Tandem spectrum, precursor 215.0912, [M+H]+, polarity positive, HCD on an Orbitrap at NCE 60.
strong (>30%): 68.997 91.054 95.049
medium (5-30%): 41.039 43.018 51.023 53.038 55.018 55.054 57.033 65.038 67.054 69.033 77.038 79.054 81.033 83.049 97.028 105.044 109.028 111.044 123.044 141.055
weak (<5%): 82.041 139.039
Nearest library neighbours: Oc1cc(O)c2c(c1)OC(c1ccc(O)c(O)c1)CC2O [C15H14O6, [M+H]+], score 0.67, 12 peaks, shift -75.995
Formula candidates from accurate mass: C10H14O5 (-0.9 ppm), C5H15ClN4O3 (+3.1 ppm), C11H18S2 (-5.0 ppm); 5 CHNOPSFCl formulas within 5 ppm
What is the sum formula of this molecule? C10H14O5
Key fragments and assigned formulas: 123.044 C7H7O2+, 95.049 C6H7O+, 83.049 C5H7O+, 81.033 C5H5O+, 57.033 C3H5O+
Neutral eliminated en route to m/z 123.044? C3H8O3
What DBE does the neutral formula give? 4
Which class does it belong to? Pyrans / Pyranones and derivatives
Functional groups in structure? alcohol; methoxy
Resolved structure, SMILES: CCC(O)c1oc(=O)cc(OC)c1CO
Record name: (-)-annularin C
Which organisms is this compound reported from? Annulusmagnus triseptatus
